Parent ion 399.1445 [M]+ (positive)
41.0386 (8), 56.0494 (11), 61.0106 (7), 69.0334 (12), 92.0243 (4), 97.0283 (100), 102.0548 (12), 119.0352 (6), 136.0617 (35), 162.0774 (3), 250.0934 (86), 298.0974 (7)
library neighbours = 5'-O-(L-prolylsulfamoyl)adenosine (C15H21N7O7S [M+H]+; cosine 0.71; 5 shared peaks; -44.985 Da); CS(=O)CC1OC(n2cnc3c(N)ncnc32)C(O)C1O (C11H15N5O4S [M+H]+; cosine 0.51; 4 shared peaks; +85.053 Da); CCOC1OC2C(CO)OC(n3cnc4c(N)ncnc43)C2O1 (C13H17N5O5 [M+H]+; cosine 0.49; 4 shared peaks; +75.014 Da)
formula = C15H23N6O5S+
np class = Carbohydrates > Nucleosides
name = S-adenosyl-L-methionine
smiles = C[S+](CCC(N)C(=O)O)CC1OC(n2cnc3c(N)ncnc32)C(O)C1O
reported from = Homo sapiens, Arabidopsis thaliana
instrument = Orbitrap ID-X, MSn scans merged into one pseudo-MS2
collision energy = NCE 15/20/40/60 merged
